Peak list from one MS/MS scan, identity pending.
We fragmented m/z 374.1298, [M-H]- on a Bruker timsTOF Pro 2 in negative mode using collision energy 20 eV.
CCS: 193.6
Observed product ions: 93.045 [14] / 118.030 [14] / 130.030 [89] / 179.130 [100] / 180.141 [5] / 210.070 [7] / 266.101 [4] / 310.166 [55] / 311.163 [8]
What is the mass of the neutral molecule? 375.1365
What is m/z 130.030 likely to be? C8H4NO-
m/z 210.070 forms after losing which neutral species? C8H8N2O2
Elemental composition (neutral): C17H21N5O3S
Total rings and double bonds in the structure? 10
Functional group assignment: tertiary amine, sulfonamide, benzene ring, piperazine, imidazole
What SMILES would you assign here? n1cc[nH]c1C1CN(S(=O)(=O)Cc2noc3ccccc23)CCN1CC
